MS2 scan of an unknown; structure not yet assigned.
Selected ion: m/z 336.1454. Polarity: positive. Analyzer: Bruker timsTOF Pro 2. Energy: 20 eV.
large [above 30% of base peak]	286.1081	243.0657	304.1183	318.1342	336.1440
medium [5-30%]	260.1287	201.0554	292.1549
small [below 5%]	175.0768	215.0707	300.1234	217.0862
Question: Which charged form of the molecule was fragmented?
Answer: [M+H]+
Question: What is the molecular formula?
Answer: C17H21NO6
Question: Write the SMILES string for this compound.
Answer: COCCN1C(=O)CCC(C(=O)O)C1c1cccc2c1OCCO2
